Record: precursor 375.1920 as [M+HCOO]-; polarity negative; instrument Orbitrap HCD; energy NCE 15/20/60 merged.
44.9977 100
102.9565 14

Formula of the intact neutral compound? C19H26N2O3. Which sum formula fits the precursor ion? C20H27N2O5-. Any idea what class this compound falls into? Organoheterocyclic compounds > Benzoxazoles > Benzoxazolones. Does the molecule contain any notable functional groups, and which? amide; benzene ring. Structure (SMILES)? CC1CC(NC(=O)CCn2c(=O)oc3ccccc32)CC(C)(C)C1.
